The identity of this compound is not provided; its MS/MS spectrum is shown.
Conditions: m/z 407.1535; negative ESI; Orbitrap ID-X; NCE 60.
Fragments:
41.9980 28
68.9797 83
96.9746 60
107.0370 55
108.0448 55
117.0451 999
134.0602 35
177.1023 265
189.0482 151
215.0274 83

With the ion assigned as [M-H]-, the free molecule has mass 407.1535 + 1.0073 = 408.1608.
Tolerance 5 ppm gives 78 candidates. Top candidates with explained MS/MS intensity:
C17H24F4N4OS +0.2 ppm, 95%
C15H21FN10OS +0.8 ppm, 100%
C22H24N4O2S -3.0 ppm, 100%
Fragment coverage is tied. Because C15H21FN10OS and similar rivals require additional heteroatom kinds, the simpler C22H24N4O2S is chosen (-3.0 ppm; RDBE 13).
Interpretation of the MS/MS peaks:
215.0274 C11H7N2OS-, loss of C11H16N2O
189.0482 C10H9N2S-, loss of C12H14N2O2
177.1023 C10H13N2O-, loss of C12H10N2OS
134.0602 C8H8NO-, loss of C14H15N3OS
108.0448 C6H6NO-, loss of C16H17N3OS
68.9797 C3HS-, loss of C19H22N4O2
Structural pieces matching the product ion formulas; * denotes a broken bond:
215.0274 *C(=O)Cc1csc(Nc2ccccc2)n1
189.0482 *Cc1csc(Nc2ccccc2)n1
177.1023 *Oc1ccccc1N1CCN(*)CC1
The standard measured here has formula C22H24N4O2S and structure c1(OC)ccccc1N1CCN(C(=O)Cc2csc(Nc3ccccc3)n2)CC1.
